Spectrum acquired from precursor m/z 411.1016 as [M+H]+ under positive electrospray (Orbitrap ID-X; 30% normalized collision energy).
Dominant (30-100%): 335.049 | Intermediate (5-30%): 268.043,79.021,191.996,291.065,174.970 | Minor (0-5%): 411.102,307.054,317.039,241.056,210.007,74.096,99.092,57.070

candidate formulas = C22H14N6OS (-1.6 ppm), C21H18N2O5S (+1.7 ppm), C17H25F2O3PS2 (-1.8 ppm), C13H29Cl2N2O4PS (-4.7 ppm); 116 CHNOPSFCl formulas within 5 ppm
formula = C21H18N2O5S
smiles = COCCOC(=O)C1=C(N)Oc2c(c(=O)sc3ccccc23)C1c1cccnc1
name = 2-methoxyethyl 2-amino-5-oxo-4-(3-pyridinyl)-4H,5H-thiochromeno[4,3-b]pyran-3-carboxylate
